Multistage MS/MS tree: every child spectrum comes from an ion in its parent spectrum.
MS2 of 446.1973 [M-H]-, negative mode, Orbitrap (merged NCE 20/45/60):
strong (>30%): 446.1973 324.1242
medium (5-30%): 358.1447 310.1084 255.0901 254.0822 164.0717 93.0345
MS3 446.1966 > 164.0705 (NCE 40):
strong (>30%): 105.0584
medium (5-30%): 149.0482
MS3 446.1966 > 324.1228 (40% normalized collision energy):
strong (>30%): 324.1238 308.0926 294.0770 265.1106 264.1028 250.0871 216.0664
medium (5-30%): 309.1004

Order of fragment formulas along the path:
C27H28NO5- -(C18H18O3)-> C9H10NO2-
C27H28NO5- -(C8H10O)-> C19H18NO4-
FORMULA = C27H29NO5
SMILES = CCOc1ccc(C2C(C(=O)OC)=C(C)NC3=C2C(=O)CC(c2ccc(OC)cc2)C3)cc1
